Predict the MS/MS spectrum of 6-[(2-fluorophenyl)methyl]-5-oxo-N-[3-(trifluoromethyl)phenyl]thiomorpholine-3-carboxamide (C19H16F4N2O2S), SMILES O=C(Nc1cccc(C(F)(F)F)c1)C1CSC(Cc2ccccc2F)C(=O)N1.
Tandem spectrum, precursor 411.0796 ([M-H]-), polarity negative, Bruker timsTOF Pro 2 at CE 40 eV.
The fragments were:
# dominant [above 30% of base peak]
160.038 [C7H5F3N-],184.040 [C11H6NO2-],204.048
# intermediate [5-30%]
115.010,133.012,144.046 [C9H6NO-],161.006 [C9H5OS-],170.061 [C11H8NO-],187.023,190.068,218.025,229.059 [C10H8F3N2O-],246.021 [C10H7F3NOS-],255.040,365.090 [C18H13F4N2O2-],411.078 [C19H15F4N2O2S-]
